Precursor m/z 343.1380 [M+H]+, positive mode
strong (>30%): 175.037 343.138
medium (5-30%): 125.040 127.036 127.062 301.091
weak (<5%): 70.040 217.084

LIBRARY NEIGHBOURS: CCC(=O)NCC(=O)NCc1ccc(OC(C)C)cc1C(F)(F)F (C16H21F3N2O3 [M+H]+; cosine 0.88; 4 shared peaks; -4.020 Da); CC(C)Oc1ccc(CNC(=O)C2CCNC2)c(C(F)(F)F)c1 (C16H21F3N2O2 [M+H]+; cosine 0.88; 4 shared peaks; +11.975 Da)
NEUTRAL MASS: 342.1304
CANDIDATE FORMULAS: C15H17F3N4O2 (+1.1 ppm), C14H24F2O5S (-1.5 ppm), C14H22ClF3N2O2 (-4.3 ppm), C13H19FN6O2S (+9.6 ppm); 69 CHNOPSFCl formulas within 10 ppm
FORMULA: C15H17F3N4O2
FRAGMENTS: 301.091 C12H12F3N4O2+; 175.037 C8H6F3O+; 127.062 C4H7N4O+; 127.036 C7H5F2+
GROUPS: amide; benzene ring; trifluoromethyl
SMILES: CC(C)Oc1ccc(CNC(=O)Cn2cncn2)c(C(F)(F)F)c1
INSTRUMENT: Bruker timsTOF Pro 2
COLLISION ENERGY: 20/40/60 eV combined
CCS: 188.2
